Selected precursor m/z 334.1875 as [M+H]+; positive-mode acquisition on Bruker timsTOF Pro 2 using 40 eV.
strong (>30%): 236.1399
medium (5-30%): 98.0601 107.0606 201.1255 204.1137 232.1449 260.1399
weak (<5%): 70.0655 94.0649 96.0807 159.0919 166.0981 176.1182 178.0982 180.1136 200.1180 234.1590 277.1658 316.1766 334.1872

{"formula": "C16H23N5O3", "smiles": "COCc1nc(C)cc(N2CCCC(O)(Cc3nc(C)no3)C2)n1"}
